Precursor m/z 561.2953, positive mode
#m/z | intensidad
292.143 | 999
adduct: [2M+Na]+
neutral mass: 269.1528
formula: C16H19N3O
fragments: 292.143 C16H19N3NaO+
rdbe: 9
instrument: Bruker timsTOF Pro 2
collision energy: 20/40/60 eV combined
ccs: 227.3
